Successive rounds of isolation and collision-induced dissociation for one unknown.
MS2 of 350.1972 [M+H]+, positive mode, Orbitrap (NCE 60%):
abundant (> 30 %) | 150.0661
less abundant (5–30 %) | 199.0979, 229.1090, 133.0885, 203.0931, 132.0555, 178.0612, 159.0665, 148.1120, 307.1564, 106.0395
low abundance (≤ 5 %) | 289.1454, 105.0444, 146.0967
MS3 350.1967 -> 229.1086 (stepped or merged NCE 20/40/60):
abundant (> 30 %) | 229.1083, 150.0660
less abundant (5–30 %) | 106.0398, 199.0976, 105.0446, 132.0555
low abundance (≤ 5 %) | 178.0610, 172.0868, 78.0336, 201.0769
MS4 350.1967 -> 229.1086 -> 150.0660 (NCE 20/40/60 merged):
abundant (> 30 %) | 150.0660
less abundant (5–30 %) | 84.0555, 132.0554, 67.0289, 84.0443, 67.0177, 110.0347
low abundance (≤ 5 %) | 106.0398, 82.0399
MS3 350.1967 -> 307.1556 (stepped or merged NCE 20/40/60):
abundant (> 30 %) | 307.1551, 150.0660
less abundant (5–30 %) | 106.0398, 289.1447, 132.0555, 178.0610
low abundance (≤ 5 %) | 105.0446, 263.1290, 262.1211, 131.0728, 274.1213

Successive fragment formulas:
C20H24N5O+ -(C8H11N)-> C12H13N4O+
C20H24N5O+ -(C2H5N)-> C18H19N4O+
{"formula": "C20H23N5O", "smiles": "Cc1ccc(C)c(N2CCN(C(=O)c3cc(C)n4nccc4n3)CC2)c1", "name": "1-(2,5-DIMETHYLPHENYL)-4-{7-METHYLPYRAZOLO[1,5-A]PYRIMIDINE-5-CARBONYL}PIPERAZINE"}
